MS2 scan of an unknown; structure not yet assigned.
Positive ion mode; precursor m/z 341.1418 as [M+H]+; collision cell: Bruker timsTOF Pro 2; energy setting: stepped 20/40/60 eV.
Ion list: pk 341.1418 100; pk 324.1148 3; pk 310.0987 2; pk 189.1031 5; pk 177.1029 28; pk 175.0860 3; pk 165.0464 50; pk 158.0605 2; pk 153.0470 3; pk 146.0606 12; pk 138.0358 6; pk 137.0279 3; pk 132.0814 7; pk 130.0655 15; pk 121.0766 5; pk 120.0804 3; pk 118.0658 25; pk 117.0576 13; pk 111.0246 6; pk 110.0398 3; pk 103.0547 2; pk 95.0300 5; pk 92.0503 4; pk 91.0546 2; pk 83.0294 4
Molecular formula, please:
C18H17FN4O2
Please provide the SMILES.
CN1C(=O)CC(CNc2nc3cc(F)ccc3o2)C1c1cccnc1
